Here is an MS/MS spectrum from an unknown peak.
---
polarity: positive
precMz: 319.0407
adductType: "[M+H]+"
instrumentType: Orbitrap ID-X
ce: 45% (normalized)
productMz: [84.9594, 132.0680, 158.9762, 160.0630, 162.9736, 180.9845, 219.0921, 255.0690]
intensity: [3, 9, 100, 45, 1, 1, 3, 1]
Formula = C16H12Cl2N2O
Name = 1-(2,6-dichlorobenzyl)-3-methyl-2(1H)-quinoxalinone
Smiles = Cc1nc2ccccc2n(Cc2c(Cl)cccc2Cl)c1=O
